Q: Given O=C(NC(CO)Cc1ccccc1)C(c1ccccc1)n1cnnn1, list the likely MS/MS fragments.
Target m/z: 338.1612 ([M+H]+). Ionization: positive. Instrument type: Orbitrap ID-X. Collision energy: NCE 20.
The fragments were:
[[91.0544,7%] / [117.0700,6%] / [131.0604,9%] / [132.0809,11%] / [134.0965,21%] / [150.0914,21%] / [240.1383,100%] / [268.1332,42%]]
